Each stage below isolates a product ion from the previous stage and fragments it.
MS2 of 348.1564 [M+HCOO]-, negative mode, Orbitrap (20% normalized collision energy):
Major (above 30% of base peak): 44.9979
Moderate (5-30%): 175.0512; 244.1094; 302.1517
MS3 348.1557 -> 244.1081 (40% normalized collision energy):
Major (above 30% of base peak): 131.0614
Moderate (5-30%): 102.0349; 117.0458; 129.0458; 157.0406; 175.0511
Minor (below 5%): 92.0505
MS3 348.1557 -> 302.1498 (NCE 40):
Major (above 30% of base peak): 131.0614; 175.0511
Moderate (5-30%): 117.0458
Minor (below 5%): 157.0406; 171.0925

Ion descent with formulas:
C17H22N3O5- -(C4H8O3)-> C13H14N3O2-
C17H22N3O5- -(CH2O2)-> C16H20N3O3-
1. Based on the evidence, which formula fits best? C16H21N3O3
2. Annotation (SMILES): CCC(O)c1nc2ccccc2n1CC(=O)N1CCOCC1
3. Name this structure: 2-[2-(1-hydroxypropyl)-1H-benzimidazol-1-yl]-1-(morpholin-4-yl)ethanone
